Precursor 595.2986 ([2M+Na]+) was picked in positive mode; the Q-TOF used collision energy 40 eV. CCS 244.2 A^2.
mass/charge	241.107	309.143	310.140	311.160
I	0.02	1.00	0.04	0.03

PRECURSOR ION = C28H36N12NaO2+
FRAGMENTS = 309.143 C14H18N6NaO+
FORMULA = C14H18N6O
RDBE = 9
SMILES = O=C(CCn1cccn1)N1CCN(c2ncccn2)CC1
NAME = 3-(1H-pyrazol-1-yl)-1-[4-(pyrimidin-2-yl)piperazin-1-yl]propan-1-one
